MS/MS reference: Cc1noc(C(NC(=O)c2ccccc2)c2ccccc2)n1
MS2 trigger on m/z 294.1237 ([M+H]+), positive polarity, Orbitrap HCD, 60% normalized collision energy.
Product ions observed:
ProductMz = 51.023, 53.038, 77.038, 95.049, 104.049, 105.033, 105.044, 117.057, 118.065, 132.044, 145.076
Relative = 2, 5, 12, 73, 8, 100, 14, 12, 2, 18, 2
ann = -, -, C6H5+, -, C7H6N+, C7H5O+, -, C8H7N+, C8H8N+, C8H6NO+, C9H9N2+
